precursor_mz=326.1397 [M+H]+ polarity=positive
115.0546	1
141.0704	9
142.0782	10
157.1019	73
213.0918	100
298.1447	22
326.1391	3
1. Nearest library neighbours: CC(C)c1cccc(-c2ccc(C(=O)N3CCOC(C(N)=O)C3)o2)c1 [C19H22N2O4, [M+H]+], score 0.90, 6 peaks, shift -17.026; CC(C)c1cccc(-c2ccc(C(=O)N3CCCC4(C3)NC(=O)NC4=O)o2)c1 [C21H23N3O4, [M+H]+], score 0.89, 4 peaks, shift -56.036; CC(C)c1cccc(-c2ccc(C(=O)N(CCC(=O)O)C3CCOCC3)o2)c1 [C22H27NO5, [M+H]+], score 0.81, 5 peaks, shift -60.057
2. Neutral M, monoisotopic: 325.1314
3. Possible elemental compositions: C19H19NO4 (+3.1 ppm), C13H20N5O3P (+6.3 ppm), C14H25F2NOS2 (-6.6 ppm), C9H23N7O2S2 (-9.4 ppm); 43 CHNOPSFCl formulas within 10 ppm
4. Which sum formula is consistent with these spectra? C19H19NO4
5. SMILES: Cc1ccc(OC(C)C(=O)Oc2ccc3c(c2)CCC(=O)N3)cc1
6. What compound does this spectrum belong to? 2-oxo-1,2,3,4-tetrahydroquinolin-6-yl 2-(4-methylphenoxy)propanoate
7. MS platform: Bruker timsTOF Pro 2
8. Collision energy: 20/40/60 eV combined
9. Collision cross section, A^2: 180.5
